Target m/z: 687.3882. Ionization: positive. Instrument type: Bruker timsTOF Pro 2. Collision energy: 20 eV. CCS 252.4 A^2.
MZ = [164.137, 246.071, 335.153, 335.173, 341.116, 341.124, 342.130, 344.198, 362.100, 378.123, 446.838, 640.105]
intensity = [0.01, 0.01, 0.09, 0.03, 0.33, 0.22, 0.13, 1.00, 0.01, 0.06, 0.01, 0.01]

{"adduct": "[2M+H]+", "formula": "C19H25N3O3", "fragments": "344.198 C19H26N3O3+", "rdbe": "9", "name": "3-methoxy-1-[1-(2-methoxyphenyl)-5-methyl-1H-pyrazole-4-carbonyl]-4-methylpiperidine", "smiles": "COc1ccccc1-n1ncc(C(=O)N2CCC(C)C(OC)C2)c1C"}
